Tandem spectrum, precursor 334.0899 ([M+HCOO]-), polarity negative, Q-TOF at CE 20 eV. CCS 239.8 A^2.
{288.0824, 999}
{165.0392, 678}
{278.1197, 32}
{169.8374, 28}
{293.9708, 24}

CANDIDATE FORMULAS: C16H13F2NO2 (+0.9 ppm), C9H10F3N7O (+6.2 ppm), C10H18ClF2NO4 (+8.5 ppm); 39 CHNOPSFCl formulas within 10 ppm
FORMULA: C16H13F2NO2
NEUTRAL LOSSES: CH2O2 (formic acid from the adduct) to 288.0824
SMILES: O=C(Nc1cccc(F)c1)C1COc2ccc(F)cc2C1
